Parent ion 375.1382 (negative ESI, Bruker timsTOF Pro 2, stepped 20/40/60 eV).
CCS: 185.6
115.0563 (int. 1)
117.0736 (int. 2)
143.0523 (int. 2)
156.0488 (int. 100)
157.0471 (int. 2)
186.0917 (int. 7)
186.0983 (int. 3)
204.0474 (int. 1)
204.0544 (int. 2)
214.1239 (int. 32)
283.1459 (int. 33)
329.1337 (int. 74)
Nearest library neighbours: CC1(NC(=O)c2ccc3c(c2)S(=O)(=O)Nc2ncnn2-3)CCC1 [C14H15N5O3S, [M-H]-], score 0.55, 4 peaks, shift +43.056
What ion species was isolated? [M+HCOO]-
Possible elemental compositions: C18H22N2O2S (-0.6 ppm), C9H21F2N6O3P (+5.8 ppm), C17H27ClO2S (-6.2 ppm), C10H23FN4O5S (+8.1 ppm), C11H22F3N4O2P (-9.8 ppm); 59 CHNOPSFCl formulas within 10 ppm
So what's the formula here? C18H22N2O2S
Fragment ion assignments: 329.1337 C18H21N2O2S-; 283.1459 C17H19N2O2-; 186.0917 C12H12NO-; 156.0488 C7H10NOS-
What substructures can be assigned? amide, thioether, benzene ring
Name: N-(cyclopropylmethyl)-3-(2-phenylcyclopropanecarbonyl)-1,3-thiazolidine-4-carboxamide
Inferred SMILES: O=C(NCC1CC1)C1CSCN1C(=O)C1CC1c1ccccc1
